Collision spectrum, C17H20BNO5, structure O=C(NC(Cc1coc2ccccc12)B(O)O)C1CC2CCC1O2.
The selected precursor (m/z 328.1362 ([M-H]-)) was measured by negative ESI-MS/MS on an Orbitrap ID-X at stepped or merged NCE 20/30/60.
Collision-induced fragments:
# High
42.999 310.125 328.135
# Mid
187.057
# Low
61.010 136.057 159.062
